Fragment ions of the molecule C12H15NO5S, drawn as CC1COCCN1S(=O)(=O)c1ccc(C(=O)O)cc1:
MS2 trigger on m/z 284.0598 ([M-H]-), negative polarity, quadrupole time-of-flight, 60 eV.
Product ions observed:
intense, >30%: m/z 76.0318,63.9621
moderate, 5-30%: m/z 64.9703,139.9924
